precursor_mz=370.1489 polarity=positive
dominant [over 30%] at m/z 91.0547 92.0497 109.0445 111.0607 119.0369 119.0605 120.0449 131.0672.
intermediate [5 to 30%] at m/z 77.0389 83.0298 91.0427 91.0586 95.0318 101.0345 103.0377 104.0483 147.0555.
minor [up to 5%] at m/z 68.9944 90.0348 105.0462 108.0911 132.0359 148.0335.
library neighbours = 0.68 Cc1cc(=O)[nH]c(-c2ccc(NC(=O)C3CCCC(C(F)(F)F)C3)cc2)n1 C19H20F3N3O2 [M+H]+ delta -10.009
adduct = [M+H]+
formula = C16H18F3N5O2
fragments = 131.0672 C7H9F2+; 111.0607 C7H8F+; 109.0445 C7H6F+; 92.0497 C6H6N+; 77.0389 C6H5+
rdbe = 9
smiles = O=C(Cn1nnn(-c2ccccc2)c1=O)NC1CCC(C(F)(F)F)CC1
instrument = Bruker timsTOF Pro 2
collision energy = 60 eV
ccs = 187.8
